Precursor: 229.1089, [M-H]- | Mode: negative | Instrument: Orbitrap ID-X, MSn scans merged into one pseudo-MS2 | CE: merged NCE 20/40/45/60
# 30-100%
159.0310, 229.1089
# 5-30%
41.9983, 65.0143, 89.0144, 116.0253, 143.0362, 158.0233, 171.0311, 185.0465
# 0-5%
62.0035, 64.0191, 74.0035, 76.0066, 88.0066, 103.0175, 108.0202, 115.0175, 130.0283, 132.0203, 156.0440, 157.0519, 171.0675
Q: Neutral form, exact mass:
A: 230.1168
Q: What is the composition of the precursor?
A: C12H13N4O-
Q: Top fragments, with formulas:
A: 185.0465 C9H5N4O-; 171.0311 C8H3N4O-; 159.0310 C7H3N4O-; 158.0233 C7H2N4O-; 143.0362 C7H3N4-; 130.0283 C6H2N4-; 41.9983 CNO-
Q: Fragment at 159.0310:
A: C7H3N4O-
Q: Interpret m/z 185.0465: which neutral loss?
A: C3H8
Q: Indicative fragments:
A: 41.9983 = cyanate
Q: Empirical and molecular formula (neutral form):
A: C12H14N4O
Q: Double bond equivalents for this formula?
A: 8
Q: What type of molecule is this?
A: Imidazopyrazines
Q: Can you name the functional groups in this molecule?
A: imidazole; alkyne
Q: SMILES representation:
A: C#Cc1cnc2[nH]c(=O)n(C(CC)CC)c2n1
Q: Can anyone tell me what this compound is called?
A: Tirasemtiv
